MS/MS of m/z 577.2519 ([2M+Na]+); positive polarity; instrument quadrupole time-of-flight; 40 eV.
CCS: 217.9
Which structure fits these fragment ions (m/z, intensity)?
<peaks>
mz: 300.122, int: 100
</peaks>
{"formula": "C15H19NO4"}
